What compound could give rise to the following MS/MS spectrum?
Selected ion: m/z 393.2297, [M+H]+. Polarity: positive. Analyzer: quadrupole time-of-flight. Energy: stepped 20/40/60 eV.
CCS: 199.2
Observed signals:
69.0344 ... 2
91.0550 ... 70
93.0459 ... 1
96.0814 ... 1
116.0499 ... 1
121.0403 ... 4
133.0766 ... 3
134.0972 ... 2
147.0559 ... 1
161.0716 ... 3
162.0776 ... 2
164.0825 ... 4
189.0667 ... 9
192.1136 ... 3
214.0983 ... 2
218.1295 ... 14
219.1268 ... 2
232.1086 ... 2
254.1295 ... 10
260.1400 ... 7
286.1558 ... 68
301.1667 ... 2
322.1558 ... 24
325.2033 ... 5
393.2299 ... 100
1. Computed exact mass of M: 392.2212
2. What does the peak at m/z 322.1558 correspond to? C19H20N3O2+
3. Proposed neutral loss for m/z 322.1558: C4H9N
4. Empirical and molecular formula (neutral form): C23H28N4O2
5. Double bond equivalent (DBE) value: 12
6. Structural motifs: amide, tertiary amine, benzene ring, pyridine, piperazine
7. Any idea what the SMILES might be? CC1(C)CN(C(=O)c2ccnc(NC(=O)C3CC3)c2)CCN1Cc1ccccc1
